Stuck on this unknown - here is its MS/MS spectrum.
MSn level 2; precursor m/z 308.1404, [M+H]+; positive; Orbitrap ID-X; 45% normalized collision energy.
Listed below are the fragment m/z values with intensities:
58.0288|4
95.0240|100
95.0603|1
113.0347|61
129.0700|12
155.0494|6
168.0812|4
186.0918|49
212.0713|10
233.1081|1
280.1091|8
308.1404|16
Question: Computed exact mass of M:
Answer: 307.1321
Question: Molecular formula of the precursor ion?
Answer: C18H18N3O2+
Question: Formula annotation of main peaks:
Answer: 280.1091 C16H14N3O2+, 212.0713 C13H10NO2+, 186.0918 C12H12NO+, 129.0700 C10H9+, 95.0240 C4H3N2O+
Question: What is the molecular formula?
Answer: C18H17N3O2
Question: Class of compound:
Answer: Naphthalenes / Naphthalenecarboxylic acids and derivatives
Question: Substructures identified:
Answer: amide, alcohol, benzene ring, imidazole
Question: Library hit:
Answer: Orteronel
Question: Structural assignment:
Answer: CNC(=O)c1ccc2cc(C3(O)CCn4cncc43)ccc2c1
